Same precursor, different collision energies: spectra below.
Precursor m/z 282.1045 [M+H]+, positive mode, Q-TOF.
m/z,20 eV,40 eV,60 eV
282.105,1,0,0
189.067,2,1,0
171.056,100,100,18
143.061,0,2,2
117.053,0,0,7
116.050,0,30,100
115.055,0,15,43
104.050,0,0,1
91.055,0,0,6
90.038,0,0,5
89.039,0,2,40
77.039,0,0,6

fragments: 171.056 C10H7N2O+
formula: C16H12FN3O
smiles: c1(-c2cc(C(=O)Nc3ccccc3F)n[nH]2)ccccc1
